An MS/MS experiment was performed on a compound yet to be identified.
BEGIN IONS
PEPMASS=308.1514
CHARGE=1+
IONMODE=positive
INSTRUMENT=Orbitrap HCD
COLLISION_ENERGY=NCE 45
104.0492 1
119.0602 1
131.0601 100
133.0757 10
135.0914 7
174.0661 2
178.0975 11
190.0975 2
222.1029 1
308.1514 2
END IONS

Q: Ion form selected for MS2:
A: [M+H]+
Q: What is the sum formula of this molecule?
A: C17H17N5O
Q: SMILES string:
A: Cc1cc(C(=O)NCc2nc3ccccc3[nH]2)nc(C2CC2)n1
